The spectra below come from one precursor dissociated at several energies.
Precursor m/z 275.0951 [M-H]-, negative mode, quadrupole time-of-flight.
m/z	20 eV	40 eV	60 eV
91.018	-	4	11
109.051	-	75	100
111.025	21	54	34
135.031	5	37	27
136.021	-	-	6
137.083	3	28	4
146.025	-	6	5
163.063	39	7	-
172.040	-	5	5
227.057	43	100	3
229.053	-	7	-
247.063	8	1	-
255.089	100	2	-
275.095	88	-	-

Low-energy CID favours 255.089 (C13H11N4O2-), whereas high-energy CID favours 109.051 (C4H5N4-).
Fragments	255.089 C13H11N4O2-, 227.057 C11H7N4O2-, 163.063 C7H7N4O-, 137.083 C6H9N4-, 135.031 C5H3N4O-, 111.025 C6H4FO-, 109.051 C4H5N4-, 91.018 C6H3O-
Formula	C13H13FN4O2
Smiles	O=C(Nc1n[nH]c(C2CCC2)n1)c1ccc(O)cc1F
Name	N-(5-cyclobutyl-1H-1,2,4-triazol-3-yl)-2-fluoro-4-hydroxybenzamide
